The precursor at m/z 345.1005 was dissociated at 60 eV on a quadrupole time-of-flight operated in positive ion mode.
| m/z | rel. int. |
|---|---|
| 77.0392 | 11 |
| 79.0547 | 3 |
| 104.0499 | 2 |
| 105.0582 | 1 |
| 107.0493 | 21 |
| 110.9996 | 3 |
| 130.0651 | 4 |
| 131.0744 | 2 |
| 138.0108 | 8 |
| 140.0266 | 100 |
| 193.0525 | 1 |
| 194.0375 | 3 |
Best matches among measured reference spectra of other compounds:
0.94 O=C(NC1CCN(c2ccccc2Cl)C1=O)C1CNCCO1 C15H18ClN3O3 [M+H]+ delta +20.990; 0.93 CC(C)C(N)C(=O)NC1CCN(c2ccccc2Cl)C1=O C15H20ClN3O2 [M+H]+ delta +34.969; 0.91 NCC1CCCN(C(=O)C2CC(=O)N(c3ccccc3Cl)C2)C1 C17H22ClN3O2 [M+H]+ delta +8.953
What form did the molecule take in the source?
[M+H]+
What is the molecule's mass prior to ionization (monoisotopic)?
344.0928
Which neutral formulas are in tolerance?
C10H19Cl2FN6O2 (+0.5 ppm), C18H17ClN2O3 (+1.3 ppm), C13H20ClF3N2OS (-1.4 ppm), C16H16N4O3S (-3.2 ppm); 92 CHNOPSFCl formulas within 10 ppm
Neutral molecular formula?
C18H17ClN2O3
Annotated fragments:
140.0266 C7H7ClN+, 138.0108 C7H5ClN+, 130.0651 C9H8N+, 107.0493 C7H7O+, 77.0392 C6H5+
Propose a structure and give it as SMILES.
O=C(Cc1cccc(O)c1)NC1CCN(c2ccccc2Cl)C1=O
